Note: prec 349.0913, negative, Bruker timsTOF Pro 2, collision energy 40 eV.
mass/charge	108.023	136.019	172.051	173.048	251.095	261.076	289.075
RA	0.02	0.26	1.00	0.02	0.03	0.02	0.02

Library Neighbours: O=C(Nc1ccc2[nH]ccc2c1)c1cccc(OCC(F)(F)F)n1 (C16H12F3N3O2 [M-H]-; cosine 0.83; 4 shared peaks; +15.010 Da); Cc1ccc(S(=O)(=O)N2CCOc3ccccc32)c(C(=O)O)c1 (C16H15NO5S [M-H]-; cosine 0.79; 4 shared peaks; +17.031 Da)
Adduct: [M-H]-
Neutral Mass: 350.0991
Candidate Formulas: C16H13F3N4O2 (-1.4 ppm), C15H19N4O2PS (+5.5 ppm), C18H14N4O4 (-8.4 ppm); 110 CHNOPSFCl formulas within 10 ppm
Formula: C16H13F3N4O2
Fragments: 172.051 C9H6N3O-
Smiles: Cc1cc2cn[nH]c2cc1NC(=O)c1cccc(OCC(F)(F)F)n1
